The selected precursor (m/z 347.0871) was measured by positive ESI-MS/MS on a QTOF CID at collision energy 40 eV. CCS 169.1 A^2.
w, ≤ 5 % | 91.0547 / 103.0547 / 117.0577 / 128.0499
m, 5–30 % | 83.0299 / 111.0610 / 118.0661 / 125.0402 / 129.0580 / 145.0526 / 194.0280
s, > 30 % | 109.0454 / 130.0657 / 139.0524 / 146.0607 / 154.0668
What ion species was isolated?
[M+H]+
What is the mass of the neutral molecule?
346.0787
Annotated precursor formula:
C17H16FN2O3S+
Assigned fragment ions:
154.0668 C8H9FNO+; 130.0657 C9H8N+; 125.0402 C7H6FO+; 111.0610 C7H8F+; 109.0454 C7H6F+
Which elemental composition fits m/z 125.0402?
C7H6FO+
To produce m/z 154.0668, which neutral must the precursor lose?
C9H7NO2S
Which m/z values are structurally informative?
109.0454 = fluorobenzyl, 91.0547 = benzyl/tropylium
Based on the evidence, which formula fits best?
C17H15FN2O3S
Number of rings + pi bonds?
11
Which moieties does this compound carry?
methoxy, sulfonamide, benzene ring, pyridine, aryl fluoride
Write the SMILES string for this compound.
O=S(=O)(NCc1cc(F)ccc1OC)c1cnc2ccccc2c1
